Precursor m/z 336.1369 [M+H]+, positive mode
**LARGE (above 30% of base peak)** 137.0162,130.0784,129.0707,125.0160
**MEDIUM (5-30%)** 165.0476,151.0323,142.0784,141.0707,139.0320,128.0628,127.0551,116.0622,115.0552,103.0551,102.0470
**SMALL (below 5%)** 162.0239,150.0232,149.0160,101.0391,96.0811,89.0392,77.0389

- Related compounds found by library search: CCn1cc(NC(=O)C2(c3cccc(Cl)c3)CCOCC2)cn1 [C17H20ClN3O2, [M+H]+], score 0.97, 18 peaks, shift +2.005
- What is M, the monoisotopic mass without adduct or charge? 335.1288
- Candidate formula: C18H22ClNO3
- Lost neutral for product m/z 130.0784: C8H13ClNO3
- Proposed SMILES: OC1CN(C(=O)C2(c3cccc(Cl)c3)CCOCC2)CC12CC2
- MS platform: Bruker timsTOF Pro 2
- Collision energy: 60 eV
- Collision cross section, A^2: 174.3
